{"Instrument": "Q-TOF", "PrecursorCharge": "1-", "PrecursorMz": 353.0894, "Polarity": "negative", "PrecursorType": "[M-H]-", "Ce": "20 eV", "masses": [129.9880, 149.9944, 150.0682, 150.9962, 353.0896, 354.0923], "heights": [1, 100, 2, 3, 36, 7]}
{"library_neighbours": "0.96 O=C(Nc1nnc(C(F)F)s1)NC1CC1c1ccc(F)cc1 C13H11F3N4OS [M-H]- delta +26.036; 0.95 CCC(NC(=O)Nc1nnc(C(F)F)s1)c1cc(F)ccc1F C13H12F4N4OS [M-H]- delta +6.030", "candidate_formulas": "C14H23FO5S2 (-1.2 ppm), C15H16F2N4O2S (+1.3 ppm), C12H20ClF5N2S (+3.1 ppm), C10H11FN10O4 (+5.1 ppm), C9H21ClF2N4O4S (+7.5 ppm); 115 CHNOPSFCl formulas within 10 ppm", "formula": "C15H16F2N4O2S", "fragments": "149.9944 C3H2F2N3S-", "smiles": "COc1ccc(C(NC(=O)Nc2nnc(C(F)F)s2)C2CC2)cc1"}
